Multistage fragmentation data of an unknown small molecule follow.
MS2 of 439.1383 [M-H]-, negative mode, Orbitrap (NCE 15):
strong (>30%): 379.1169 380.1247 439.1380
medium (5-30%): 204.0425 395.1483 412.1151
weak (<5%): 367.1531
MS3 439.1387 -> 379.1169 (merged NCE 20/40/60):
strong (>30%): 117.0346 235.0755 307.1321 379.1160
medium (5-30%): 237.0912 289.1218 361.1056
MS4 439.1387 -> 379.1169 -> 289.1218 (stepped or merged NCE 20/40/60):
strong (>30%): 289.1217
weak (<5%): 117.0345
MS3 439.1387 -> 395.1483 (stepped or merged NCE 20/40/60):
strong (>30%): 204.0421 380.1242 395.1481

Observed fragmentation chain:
C24H23O8- -(C2H4O2)-> C22H19O6- -(C2H2O4)-> C20H17O2-
C24H23O8- -(CO2)-> C23H23O6-
- Write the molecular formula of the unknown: C24H24O8
- Predicted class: Fatty acid esters
- In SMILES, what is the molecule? OC1=C(c2ccc(O)cc2)C(Cc2ccc(O)c(CC3OC3(C)C)c2)(C(=O)OC)OC1=O
- Common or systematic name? Butyrolactone III
- Natural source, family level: Trichocomaceae
